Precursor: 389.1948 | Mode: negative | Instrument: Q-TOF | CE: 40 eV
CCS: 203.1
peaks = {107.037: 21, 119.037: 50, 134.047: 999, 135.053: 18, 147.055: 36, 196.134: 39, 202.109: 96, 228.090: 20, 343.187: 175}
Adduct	[M+HCOO]-
Precursor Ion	C18H25N6O4-
Neutral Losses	CH2O2 (formic acid from the adduct) to 343.187
Formula	C17H24N6O2
Rdbe	9
Groups	amide; piperidine
Smiles	C1(NC(=O)C2CCN(c3ccc4nncn4n3)CC2)COC(C)(C)C1
